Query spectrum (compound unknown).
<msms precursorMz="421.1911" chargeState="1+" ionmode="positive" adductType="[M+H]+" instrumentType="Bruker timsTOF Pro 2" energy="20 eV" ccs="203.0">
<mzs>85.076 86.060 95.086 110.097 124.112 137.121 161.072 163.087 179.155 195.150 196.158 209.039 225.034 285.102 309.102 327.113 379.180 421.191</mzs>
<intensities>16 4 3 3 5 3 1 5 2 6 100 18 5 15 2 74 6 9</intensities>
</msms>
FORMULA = C20H28N4O4S
SMILES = CC(=O)N1CCN(S(=O)(=O)c2ccc3c(c2)n(C)c(=O)n3C)CC12CCCCC2
